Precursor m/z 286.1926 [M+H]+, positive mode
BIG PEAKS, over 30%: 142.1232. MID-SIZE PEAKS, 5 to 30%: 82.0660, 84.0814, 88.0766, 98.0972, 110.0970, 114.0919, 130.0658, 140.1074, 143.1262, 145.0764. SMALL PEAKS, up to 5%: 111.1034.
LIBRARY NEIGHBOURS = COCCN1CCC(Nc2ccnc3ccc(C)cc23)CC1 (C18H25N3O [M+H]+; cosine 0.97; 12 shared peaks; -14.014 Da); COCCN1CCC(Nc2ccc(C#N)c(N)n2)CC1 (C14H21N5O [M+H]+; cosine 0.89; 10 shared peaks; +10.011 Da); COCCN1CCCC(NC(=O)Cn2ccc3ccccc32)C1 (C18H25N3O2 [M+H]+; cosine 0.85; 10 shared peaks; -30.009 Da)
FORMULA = C17H23N3O
PRECURSOR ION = C17H24N3O+
GROUPS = methoxy; tertiary amine; benzene ring; pyridine; piperidine
SMILES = C(COC)N1CCC(Nc2ccnc3ccccc23)CC1
INSTRUMENT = Bruker timsTOF Pro 2
COLLISION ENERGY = 40 eV
